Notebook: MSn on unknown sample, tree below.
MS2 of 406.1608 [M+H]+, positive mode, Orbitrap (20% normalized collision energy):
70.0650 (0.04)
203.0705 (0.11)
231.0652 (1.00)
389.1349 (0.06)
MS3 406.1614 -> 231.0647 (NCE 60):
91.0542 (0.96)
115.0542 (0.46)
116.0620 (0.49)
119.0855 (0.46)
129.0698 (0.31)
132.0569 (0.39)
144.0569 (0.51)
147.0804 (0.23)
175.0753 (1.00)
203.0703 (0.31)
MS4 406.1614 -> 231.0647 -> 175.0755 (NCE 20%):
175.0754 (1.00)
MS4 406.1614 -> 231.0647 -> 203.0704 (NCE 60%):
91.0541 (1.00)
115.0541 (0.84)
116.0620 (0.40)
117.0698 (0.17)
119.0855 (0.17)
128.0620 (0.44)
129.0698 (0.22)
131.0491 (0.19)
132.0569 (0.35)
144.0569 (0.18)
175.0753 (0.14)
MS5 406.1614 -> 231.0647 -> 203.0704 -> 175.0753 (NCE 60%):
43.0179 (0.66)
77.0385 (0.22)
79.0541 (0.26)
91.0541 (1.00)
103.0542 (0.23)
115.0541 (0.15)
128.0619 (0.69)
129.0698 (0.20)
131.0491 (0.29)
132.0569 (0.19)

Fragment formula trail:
C19H24N3O7+ -(C6H13N3O3)-> C13H11O4+ -(C2O2)-> C11H11O2+
C19H24N3O7+ -(C6H13N3O3)-> C13H11O4+ -(CO)-> C12H11O3+ -(CO)-> C11H11O2+
Q: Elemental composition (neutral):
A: C19H23N3O7
Q: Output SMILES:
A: Cc1cc(O)c2c(C)c(CC(=O)NC(CCCNC(N)=O)C(=O)O)c(=O)oc2c1
Q: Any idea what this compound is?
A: EiM07-28518
